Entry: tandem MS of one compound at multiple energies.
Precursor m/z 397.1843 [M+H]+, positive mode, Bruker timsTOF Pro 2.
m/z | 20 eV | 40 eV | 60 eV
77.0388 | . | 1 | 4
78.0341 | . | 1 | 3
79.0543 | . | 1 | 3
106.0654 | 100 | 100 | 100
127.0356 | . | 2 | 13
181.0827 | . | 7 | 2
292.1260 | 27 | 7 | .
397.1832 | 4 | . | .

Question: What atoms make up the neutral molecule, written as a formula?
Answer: C22H22F2N4O
Question: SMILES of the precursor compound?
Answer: O=C(Nc1ccn(CCc2ccncc2)n1)C1(c2ccc(F)cc2F)CCCC1
